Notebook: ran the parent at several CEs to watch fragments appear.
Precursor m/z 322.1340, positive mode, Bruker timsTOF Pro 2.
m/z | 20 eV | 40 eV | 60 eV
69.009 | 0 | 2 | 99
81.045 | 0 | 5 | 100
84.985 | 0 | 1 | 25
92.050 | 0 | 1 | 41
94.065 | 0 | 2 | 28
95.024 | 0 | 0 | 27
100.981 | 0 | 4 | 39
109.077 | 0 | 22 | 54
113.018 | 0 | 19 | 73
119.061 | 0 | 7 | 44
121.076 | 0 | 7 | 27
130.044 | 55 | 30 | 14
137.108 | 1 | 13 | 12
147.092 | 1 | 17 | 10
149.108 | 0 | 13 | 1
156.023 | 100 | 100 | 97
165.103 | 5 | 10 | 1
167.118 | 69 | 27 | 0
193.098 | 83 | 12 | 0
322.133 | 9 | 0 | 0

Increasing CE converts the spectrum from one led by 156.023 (C5H6N3OS+) to one led by 81.045 (C4H5N2+).
Question: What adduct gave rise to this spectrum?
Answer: [M+H]+
Question: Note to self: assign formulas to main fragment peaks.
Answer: 193.098 C10H13N2O2+; 167.118 C9H15N2O+; 165.103 C9H13N2O+; 156.023 C5H6N3OS+; 149.108 C9H13N2+; 147.092 C9H11N2+; 137.108 C8H13N2+; 130.044 C4H8N3S+
Question: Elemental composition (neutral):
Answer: C14H19N5O2S
Question: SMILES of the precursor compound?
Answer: CCc1nnc(NC(=O)C2CCOC2c2cnn(CC)c2)s1
